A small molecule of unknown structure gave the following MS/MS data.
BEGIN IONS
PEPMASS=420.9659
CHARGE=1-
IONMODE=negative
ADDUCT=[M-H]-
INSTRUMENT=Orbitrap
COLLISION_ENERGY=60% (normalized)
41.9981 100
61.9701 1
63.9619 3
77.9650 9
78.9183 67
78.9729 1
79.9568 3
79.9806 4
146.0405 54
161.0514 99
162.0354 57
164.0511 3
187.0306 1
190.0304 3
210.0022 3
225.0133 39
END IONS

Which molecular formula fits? C17H12BrFN2O3S. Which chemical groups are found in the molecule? amide, sulfonamide, benzene ring, pyridine, aryl fluoride, aryl bromide. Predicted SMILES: c1(S(=O)(=O)NC(=O)Cc2ccc(Br)cc2)ccc(F)c2ncccc12.
